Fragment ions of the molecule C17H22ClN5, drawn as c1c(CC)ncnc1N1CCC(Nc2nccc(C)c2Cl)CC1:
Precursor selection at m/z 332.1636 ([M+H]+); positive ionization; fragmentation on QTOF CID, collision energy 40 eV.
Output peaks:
above 30% of base peak: [136.0873 [C7H10N3+] 190.1342 [C11H16N3+]]
5-30%: [162.1025 [C9H12N3+] 181.0536 [C9H10ClN2+] 209.0845 [C11H14ClN2+]]
below 5%: [80.0498 [C5H6N+] 107.0614 143.0373 [C6H8ClN2+] 155.0368 [C7H8ClN2+]]
CCS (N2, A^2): 279.9
